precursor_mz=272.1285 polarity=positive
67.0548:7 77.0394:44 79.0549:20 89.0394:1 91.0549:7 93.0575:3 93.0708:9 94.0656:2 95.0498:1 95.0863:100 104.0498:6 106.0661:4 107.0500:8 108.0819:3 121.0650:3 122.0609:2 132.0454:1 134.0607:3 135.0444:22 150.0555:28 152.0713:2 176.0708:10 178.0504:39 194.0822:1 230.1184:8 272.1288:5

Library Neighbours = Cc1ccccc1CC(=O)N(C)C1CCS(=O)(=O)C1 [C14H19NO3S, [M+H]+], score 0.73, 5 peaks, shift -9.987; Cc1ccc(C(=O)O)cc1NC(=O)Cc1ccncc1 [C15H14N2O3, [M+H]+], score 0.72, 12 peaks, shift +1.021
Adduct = [M+H-CH3OH]+
Neutral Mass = 303.1471
Formula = C17H21NO4
Fragments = 178.0504 C9H8NO3+; 176.0708 C10H10NO2+; 150.0555 C8H8NO2+; 135.0444 C8H7O2+; 95.0863 C7H11+; 93.0708 C7H9+; 79.0549 C6H7+; 77.0394 C6H5+
Diagnostic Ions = 91.0549 = benzyl/tropylium, 77.0394 = phenyl
Smiles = COCc1cc(NC(=O)CC2=CCCCC2)cc(C(=O)O)c1
Instrument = Bruker timsTOF Pro 2
Collision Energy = 20/40/60 eV combined
Ccs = 182.1
